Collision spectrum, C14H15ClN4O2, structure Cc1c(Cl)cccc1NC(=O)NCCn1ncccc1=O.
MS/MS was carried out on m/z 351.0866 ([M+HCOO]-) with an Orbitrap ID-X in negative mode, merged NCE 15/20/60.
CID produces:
# Product m/z | INTENSITY
305.0801 | 100
209.0478 | 19
183.0322 | 4
140.0265 | 44
95.0244 | 43
44.9977 | 38
41.9980 | 7
